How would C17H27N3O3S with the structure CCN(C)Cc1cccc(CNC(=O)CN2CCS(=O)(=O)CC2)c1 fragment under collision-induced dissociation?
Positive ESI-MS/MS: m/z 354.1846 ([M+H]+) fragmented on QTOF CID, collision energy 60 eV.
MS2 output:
strong (over 30%) | 105.071 [C8H9+], 148.043 [C5H10NO2S+]
medium (5 to 30%) | 77.040 [C6H5+], 79.055 [C6H7+], 103.055 [C8H7+], 117.997 [C3H4NO2S+]
weak (up to 5%) | 82.066 [C5H8N+], 120.012 [C3H6NO2S+], 146.028 [C5H8NO2S+]
